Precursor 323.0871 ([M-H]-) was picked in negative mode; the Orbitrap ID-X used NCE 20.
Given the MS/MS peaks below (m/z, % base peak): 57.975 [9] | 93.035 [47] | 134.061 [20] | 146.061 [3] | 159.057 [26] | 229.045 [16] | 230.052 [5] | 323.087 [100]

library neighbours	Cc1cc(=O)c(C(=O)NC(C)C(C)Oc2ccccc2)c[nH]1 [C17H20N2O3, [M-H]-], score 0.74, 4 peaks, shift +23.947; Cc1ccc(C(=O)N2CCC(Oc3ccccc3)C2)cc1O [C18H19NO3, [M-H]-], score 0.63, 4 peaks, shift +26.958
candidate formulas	C9H16F4N2O6 (-0.2 ppm), C7H19ClF2N6O2S (-0.9 ppm), C18H16N2O2S (+3.5 ppm); 38 CHNOPSFCl formulas within 5 ppm
formula	C18H16N2O2S
smiles	Cc1ccc(C(=O)Nc2nc(COc3ccccc3)cs2)cc1
